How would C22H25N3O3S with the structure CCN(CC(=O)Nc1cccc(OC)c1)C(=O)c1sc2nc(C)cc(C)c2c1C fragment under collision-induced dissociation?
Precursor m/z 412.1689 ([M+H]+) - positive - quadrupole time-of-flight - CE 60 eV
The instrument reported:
Low abundance [≤ 5 %]: [191.077 190.070 175.046 161.030 142.066 115.054]
Less abundant [5–30 %]: [206.049 178.064 144.081 143.073 132.081 131.074 117.058]
Abundant [> 30 %]: [204.049 176.054]
